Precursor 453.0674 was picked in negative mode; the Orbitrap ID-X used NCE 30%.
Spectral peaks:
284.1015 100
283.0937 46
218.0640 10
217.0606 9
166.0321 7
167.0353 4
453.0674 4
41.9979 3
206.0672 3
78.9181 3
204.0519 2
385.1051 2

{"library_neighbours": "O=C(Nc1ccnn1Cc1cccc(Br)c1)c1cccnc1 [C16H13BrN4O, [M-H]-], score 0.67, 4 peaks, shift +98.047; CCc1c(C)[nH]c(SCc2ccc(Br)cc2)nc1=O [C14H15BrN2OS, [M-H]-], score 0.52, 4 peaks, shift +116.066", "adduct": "[M-H]-", "neutral_mass": "454.0753", "formula": "C20H19BrN6O2", "fragments": "284.1015 C13H12N6O2-, 283.0937 C13H11N6O2-", "class": "Organoheterocyclic compounds > Imidazopyrimidines > Purines and purine derivatives", "smiles": "Cn1c(=O)c2c(nc(NCc3cccnc3)n2Cc2cccc(Br)c2)n(C)c1=O"}
